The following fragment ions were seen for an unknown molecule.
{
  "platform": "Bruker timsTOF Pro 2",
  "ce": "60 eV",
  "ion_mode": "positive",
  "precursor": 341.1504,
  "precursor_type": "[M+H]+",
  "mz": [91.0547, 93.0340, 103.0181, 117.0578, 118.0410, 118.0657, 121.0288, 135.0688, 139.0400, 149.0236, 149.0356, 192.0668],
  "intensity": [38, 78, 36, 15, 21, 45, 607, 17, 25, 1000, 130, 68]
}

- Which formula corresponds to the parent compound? C19H20N2O4
- Compound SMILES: COc1ccccc1C1CNCCN1C(=O)c1ccc(C(=O)O)cc1
